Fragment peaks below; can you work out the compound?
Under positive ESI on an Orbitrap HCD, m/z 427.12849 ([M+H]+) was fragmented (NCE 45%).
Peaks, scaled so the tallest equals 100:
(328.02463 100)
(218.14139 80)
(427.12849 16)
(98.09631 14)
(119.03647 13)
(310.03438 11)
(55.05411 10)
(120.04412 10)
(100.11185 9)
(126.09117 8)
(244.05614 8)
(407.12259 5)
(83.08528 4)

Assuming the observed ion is [M+H]+, M is 427.12849 - 1.0073 = 426.1212 Da.
With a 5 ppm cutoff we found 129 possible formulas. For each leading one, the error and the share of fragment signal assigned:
C12H25F3N4O5S2 -1.5 ppm, 92%
C17H20ClFN6O4 -1.5 ppm, 93%
C20H21F3N2O3S -3.0 ppm, 100%
Consensus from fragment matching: C20H21F3N2O3S (-3.0 ppm error, RDBE 10).
Sub-formulas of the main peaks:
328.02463 C14H9F3NO3S+, loss of C6H13N
310.03438 C14H10F2NO3S+, loss of C6H12FN
218.14139 C13H18N2O+, loss of C7H4F3O2S
126.09117 C7H12NO+, loss of C13H10F3NO2S
120.04412 C7H6NO+, loss of C13H16F3NO2S
119.03647 C7H5NO+, loss of C13H17F3NO2S
100.11185 C6H14N+, loss of C14H8F3NO3S
98.09631 C6H12N+, loss of C14H10F3NO3S
55.05411 C4H7+, loss of C16H15F3N2O3S
Structural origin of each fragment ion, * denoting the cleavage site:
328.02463 *C(=O)c1ccc(NS(=O)(=O)c2cccc(C(F)(F)F)c2)cc1
218.14139 *Nc1ccc(C(=O)N2CCCCCC2)cc1
126.09117 *C(=O)N1CCCCCC1
120.04412 *Nc1ccc(C(*)=O)cc1
We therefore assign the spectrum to O=C(c1ccc(NS(=O)(=O)c2cccc(C(F)(F)F)c2)cc1)N1CCCCCC1, a compound of formula C20H21F3N2O3S.
